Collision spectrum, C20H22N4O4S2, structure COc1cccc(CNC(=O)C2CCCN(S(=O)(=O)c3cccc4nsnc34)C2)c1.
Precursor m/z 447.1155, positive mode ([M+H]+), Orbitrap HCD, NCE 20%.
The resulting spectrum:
m/z (Th), Relative
121.0642, 100
138.0908, 7
308.0156, 5
310.0313, 11
325.0421, 11
447.1149, 20
